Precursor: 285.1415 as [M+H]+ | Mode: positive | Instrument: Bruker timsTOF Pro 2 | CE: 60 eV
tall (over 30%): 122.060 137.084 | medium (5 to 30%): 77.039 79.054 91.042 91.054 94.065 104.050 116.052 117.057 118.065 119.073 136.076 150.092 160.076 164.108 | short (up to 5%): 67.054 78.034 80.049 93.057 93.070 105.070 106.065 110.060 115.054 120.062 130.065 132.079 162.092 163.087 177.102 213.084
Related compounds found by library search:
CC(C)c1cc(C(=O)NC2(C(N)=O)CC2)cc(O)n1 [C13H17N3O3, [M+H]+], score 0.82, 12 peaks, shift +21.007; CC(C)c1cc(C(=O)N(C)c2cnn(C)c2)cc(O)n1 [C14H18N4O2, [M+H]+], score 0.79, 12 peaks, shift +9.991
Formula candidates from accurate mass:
C14H18F2N2O2 (+2.1 ppm), C7H15F3N8O (+7.5 ppm), C16H25ClS (-8.2 ppm); 22 CHNOPSFCl formulas within 10 ppm
Write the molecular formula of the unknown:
C14H18F2N2O2
Suggested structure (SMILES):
CC(C)c1cc(C(=O)N(CC(F)F)C2CC2)cc(O)n1
Name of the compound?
N-cyclopropyl-N-(2,2-difluoroethyl)-2-hydroxy-6-(propan-2-yl)pyridine-4-carboxamide
